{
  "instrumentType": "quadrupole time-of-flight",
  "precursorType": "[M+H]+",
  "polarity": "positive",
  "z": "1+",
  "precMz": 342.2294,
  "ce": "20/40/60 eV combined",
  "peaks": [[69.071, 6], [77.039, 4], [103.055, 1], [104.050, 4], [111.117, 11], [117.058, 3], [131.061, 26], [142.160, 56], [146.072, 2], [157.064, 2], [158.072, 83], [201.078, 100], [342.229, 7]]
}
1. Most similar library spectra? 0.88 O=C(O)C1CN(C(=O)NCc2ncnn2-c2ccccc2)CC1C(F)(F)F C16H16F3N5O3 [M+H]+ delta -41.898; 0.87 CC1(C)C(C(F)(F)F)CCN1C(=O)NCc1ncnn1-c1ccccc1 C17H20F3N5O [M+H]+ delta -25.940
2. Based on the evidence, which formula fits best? C19H27N5O
3. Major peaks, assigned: 201.078 C10H9N4O+; 158.072 C9H8N3+; 142.160 C9H20N+; 111.117 C8H15+; 77.039 C6H5+; 69.071 C5H9+
4. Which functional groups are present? urea, benzene ring
5. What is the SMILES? CN(C(=O)NCc1ncnn1-c1ccccc1)C1CCC(C)(C)CC1
